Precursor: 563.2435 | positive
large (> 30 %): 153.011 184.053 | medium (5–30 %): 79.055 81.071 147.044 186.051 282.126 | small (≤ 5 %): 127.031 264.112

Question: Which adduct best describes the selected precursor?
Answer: [2M+H]+
Question: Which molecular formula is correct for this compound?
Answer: C15H20ClNO2
Question: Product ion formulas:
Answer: 282.126 C15H21ClNO2+, 184.053 C9H11ClNO+, 153.011 C8H6ClO+
Question: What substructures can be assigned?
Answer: amide; alcohol; benzene ring; aryl chloride
Question: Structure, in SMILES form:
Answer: Cc1c(Cl)cccc1C(=O)N(C)C1CCC(O)CC1
Question: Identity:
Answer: 3-chloro-N-(4-hydroxycyclohexyl)-N,2-dimethylbenzamide
Question: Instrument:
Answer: Bruker timsTOF Pro 2
Question: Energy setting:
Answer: 60 eV
Question: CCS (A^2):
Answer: 233.3
